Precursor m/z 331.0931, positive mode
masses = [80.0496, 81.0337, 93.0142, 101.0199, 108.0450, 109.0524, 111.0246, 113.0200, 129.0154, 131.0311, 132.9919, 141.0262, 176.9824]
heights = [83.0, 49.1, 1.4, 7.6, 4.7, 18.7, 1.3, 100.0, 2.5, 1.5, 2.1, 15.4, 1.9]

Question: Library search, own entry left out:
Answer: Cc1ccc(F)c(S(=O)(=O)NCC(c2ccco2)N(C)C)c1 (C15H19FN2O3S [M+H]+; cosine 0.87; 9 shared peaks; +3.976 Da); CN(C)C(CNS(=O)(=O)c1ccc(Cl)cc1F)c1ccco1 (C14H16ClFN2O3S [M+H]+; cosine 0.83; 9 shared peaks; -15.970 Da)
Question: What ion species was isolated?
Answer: [M+H]+
Question: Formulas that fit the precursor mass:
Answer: C14H16F2N2O3S (+2.6 ppm), C16H14F4O3 (-6.3 ppm), C12H20ClFO7 (-7.1 ppm); 83 CHNOPSFCl formulas within 10 ppm
Question: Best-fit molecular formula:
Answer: C14H16F2N2O3S
Question: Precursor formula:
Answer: C14H17F2N2O3S+
Question: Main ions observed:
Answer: 113.0200 C6H3F2+; 81.0337 C5H5O+; 80.0496 C5H6N+
Question: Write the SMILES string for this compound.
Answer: CN(C)C(CNS(=O)(=O)c1cc(F)ccc1F)c1ccco1
Question: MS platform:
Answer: Bruker timsTOF Pro 2
Question: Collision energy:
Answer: 60 eV
Question: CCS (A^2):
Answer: 168.5
